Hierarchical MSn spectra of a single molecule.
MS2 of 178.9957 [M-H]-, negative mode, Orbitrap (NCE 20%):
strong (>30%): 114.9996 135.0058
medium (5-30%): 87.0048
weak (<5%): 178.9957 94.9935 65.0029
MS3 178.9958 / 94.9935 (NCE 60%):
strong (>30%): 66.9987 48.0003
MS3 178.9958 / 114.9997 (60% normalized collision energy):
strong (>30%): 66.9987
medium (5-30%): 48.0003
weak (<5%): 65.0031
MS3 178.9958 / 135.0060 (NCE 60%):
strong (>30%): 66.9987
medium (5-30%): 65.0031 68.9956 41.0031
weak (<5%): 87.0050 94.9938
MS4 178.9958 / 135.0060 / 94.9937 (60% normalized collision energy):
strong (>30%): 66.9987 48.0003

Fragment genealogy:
C6H2F3O3-, minus CH2F2O2 gives C5FO-
C6H2F3O3-, minus CHFO2 gives C5HF2O-
C6H2F3O3-, minus CO2 gives C5H2F3O-, minus F2H2 gives C5FO-
Neutral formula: C6H3F3O3
Assigned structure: O=C(O)c1ccc(C(F)(F)F)o1
